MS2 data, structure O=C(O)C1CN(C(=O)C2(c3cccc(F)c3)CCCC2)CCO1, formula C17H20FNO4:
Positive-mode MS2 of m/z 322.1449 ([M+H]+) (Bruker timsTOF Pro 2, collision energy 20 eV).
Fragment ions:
faint, 0-5%: 109.0454. moderate, 5-30%: 132.0661 322.1456. intense, 30-100%: 163.0927.
